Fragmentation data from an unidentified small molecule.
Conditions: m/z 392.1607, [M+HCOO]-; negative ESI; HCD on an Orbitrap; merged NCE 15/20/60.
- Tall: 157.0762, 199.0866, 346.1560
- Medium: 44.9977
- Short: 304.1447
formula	C21H21N3O2
groups	amide, benzene ring, pyridine
smiles	CC(=O)Nc1cc(C(=O)NC(C)c2ccccc2)c2ccc(C)nc2c1
name	7-ACETAMIDO-2-METHYL-N-(1-PHENYLETHYL)QUINOLINE-5-CARBOXAMIDE
